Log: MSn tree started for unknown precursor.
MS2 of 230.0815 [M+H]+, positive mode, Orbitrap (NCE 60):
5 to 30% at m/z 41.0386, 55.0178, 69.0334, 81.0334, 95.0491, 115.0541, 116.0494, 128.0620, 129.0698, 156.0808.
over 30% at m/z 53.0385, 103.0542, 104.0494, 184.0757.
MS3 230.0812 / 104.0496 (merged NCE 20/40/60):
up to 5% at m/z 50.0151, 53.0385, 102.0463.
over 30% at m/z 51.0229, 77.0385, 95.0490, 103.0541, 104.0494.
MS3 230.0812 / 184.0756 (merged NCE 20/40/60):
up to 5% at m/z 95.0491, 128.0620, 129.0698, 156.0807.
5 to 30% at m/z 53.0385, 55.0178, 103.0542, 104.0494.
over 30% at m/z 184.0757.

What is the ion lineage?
C13H12NO3+, minus CH2O2 gives C12H10NO+
- Molecular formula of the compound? C13H11NO3
- Name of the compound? 5-CYCLOPROPYL-2-PHENYL-1,3-OXAZOLE-4-CARBOXYLIC ACID
- Proposed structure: O=C(O)c1nc(-c2ccccc2)oc1C1CC1
